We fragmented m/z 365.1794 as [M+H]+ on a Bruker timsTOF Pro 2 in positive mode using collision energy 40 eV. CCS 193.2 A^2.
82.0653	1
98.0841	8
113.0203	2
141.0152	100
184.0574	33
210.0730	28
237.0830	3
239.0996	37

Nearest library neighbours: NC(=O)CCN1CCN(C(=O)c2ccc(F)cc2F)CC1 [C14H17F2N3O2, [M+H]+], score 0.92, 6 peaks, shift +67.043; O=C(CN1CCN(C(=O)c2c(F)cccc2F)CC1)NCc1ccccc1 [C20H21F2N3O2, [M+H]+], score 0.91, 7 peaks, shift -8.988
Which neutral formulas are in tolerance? C18H22F2N4O2 (+2.9 ppm), C21H21FN4O (+6.0 ppm), C24H20N4 (+9.1 ppm); 62 CHNOPSFCl formulas within 10 ppm
From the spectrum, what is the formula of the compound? C18H22F2N4O2
Key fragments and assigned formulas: 239.0996 C12H13F2N2O+, 210.0730 C11H10F2NO+, 184.0574 C9H8F2NO+, 141.0152 C7H3F2O+, 98.0841 C5H10N2+
Which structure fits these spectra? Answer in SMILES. CC(C)Cc1nc(CN2CCN(C(=O)c3cc(F)ccc3F)CC2)no1
